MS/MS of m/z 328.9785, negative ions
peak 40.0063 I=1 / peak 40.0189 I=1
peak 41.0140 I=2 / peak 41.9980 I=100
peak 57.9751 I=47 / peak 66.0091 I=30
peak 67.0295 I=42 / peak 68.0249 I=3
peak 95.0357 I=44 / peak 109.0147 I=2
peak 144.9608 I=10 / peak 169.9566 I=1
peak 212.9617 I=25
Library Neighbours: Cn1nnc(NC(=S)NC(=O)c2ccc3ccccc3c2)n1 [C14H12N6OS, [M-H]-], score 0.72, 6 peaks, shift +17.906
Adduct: [M-H]-
Neutral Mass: 329.9857
Candidate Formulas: C10H8Cl2N6OS (+0.1 ppm), C12H5ClF2N2O5 (+0.8 ppm), C13H9ClF2N2S2 (-1.8 ppm), C8H4ClFN8O2S (+2.2 ppm), C10H4F2N4O5S (-3.8 ppm); 53 CHNOPSFCl formulas within 5 ppm
Formula: C10H8Cl2N6OS
Fragments: 66.0091 C2N3-; 57.9751 CNS-; 41.9980 CNO-
Diagnostic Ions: 41.9980 = cyanate
Smiles: Cn1nnc(NC(=S)NC(=O)c2cc(Cl)ccc2Cl)n1
Instrument: Orbitrap ID-X
Collision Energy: NCE 60%
